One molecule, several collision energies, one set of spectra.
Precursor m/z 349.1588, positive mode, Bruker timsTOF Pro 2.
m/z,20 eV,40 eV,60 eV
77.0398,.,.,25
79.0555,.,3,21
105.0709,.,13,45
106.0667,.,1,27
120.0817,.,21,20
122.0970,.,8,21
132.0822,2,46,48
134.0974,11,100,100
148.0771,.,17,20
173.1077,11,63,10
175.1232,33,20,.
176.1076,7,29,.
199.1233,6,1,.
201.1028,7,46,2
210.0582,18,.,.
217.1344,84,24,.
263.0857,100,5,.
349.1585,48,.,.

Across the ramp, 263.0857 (C13H15N2O2S+) is the base peak at the low end and 134.0974 (C9H12N+) at the high end.
- Precursor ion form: [M+H]+
- Peak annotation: 263.0857 C13H15N2O2S+, 217.1344 C13H17N2O+, 210.0582 C10H12NO2S+, 201.1028 C12H13N2O+, 176.1076 C11H14NO+, 175.1232 C11H15N2+, 173.1077 C11H13N2+, 134.0974 C9H12N+
- Formula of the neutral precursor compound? C18H24N2O3S
- Molecular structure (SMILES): Cc1cccc(N(CCC#N)C(=O)CS(=O)(=O)C2CCCC2)c1C
